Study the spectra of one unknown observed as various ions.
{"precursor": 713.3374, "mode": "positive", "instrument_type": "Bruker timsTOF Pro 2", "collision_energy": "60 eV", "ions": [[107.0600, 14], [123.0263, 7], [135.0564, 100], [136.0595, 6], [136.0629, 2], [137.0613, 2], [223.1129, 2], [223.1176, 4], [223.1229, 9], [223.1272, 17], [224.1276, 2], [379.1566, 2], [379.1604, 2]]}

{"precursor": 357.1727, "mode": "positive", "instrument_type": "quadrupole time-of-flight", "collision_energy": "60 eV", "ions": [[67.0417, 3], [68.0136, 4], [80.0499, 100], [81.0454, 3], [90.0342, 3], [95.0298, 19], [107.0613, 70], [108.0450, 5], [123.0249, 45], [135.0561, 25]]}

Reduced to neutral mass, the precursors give 356.1651 from 713.3374 as [2M+H]+, 356.1654 from 357.1727 as [M+H]+.
Formula: C19H21FN4O2
Fragments: from the [M+H]+ precursor, 123.0249 C7H4FO+, 95.0298 C6H4F+, 80.0499 C5H6N+, 68.0136 C3H2NO+
Smiles: O=C(c1ccc(F)cc1)N1CCCN(C(=O)c2c[nH]nc2C2CC2)CC1
